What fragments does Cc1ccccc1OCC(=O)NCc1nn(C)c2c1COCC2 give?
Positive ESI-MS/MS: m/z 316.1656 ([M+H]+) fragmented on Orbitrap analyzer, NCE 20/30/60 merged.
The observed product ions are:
68.0492:82 121.0759:472[C7H9N2+] 151.0865:999[C8H11N2O+] 316.1656:192[C17H22N3O3+]
